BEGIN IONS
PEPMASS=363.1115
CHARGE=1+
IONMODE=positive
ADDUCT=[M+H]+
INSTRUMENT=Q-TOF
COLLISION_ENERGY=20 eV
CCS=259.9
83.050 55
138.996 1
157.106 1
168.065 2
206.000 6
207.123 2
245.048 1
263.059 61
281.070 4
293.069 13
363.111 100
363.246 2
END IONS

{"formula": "C18H19ClN2O4", "groups": "amide; benzene ring; morpholine; aryl chloride", "smiles": "Clc1ccccc1-c1nc(C(=O)N2CC(C)OC3(CCOC3)C2)co1"}
